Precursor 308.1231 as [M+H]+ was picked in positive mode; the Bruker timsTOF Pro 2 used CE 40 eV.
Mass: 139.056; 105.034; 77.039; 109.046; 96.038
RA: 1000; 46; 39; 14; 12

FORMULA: C15H18FN3OS
FRAGMENTS: 139.056 C8H8FO+; 105.034 C7H5O+; 77.039 C6H5+
SMILES: COc1ccc(CSc2nnc3n2CCCCC3)cc1F
NAME: 3-{[(3-fluoro-4-methoxyphenyl)methyl]sulfanyl}-5H,6H,7H,8H,9H-[1,2,4]triazolo[4,3-a]azepine
